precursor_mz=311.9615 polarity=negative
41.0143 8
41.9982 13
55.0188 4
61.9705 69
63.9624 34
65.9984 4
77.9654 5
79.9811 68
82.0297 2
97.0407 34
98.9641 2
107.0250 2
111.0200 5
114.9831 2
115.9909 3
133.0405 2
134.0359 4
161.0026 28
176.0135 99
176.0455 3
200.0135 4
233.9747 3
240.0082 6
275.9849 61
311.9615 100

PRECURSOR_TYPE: [M-H]-. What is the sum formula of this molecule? C8H9Cl2N3O4S. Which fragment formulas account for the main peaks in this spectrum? 275.9849 C8H7ClN3O4S-, 176.0135 C4H6N3O3S-, 79.9811 H2NO2S-, 63.9624 O2S-, 61.9705 NOS-. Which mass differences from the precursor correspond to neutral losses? ClH (hydrogen chloride) to 275.9849. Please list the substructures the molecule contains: amide, sulfonamide. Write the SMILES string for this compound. Cc1onc(N)c1S(=O)(=O)NC(=O)C1CC1(Cl)Cl. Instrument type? Orbitrap ID-X, MSn scans merged into one pseudo-MS2. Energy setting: NCE 20/30/40/60 merged.
